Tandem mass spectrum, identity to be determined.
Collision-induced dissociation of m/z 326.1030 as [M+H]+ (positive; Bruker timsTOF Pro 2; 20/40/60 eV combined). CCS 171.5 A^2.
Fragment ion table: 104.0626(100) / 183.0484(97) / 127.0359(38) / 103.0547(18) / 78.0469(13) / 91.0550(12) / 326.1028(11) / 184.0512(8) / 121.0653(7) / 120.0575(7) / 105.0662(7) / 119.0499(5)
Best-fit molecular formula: C16H17F2NO2S
What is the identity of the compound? [(3,4-difluorophenyl)methyl](2-methanesulfonyl-1-phenylethyl)amine
Please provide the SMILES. Fc1ccc(CNC(CS(C)(=O)=O)c2ccccc2)cc1F
